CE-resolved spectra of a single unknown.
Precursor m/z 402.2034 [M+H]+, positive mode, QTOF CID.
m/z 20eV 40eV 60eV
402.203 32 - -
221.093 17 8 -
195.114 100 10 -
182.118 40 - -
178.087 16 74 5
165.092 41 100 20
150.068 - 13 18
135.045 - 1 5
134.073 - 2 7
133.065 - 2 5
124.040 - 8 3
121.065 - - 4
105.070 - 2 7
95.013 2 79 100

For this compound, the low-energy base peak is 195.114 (C10H15N2O2+) and the high-energy base peak is 95.013 (C5H3O2+).
FRAGMENTS	221.093 C11H13N2O3+; 195.114 C10H15N2O2+; 182.118 C10H16NO2+; 178.087 C10H12NO2+; 165.092 C10H13O2+; 150.068 C7H8N3O+; 95.013 C5H3O2+
FORMULA	C21H27N3O5
SMILES	COc1ccc(CCNC(=O)NC2CCN(C(=O)c3ccoc3)CC2)cc1OC
